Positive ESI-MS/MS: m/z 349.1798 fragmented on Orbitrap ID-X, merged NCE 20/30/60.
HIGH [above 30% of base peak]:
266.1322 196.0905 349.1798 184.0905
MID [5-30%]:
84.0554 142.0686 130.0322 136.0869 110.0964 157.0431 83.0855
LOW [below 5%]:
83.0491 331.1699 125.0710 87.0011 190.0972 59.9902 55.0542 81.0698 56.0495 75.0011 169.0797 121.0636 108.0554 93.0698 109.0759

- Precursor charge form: [M+H]+
- What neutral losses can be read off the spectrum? H2O (water) to 331.1699
- Which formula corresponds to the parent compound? C16H24N6OS
- Which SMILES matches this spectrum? Cn1ncnc1C1(O)CCN(c2nc(C3CCCCC3)ns2)CC1
